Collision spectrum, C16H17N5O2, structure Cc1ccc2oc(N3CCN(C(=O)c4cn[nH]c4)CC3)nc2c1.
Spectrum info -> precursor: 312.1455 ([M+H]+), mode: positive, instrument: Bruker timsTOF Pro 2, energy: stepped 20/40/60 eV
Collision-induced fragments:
[95.0244, 83] / [117.0580, 2] / [134.0606, 2] / [148.0759, 2] / [149.0716, 5] / [164.0823, 4] / [175.0869, 21] / [218.1293, 100] / [312.1460, 52]
CCS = 176.5
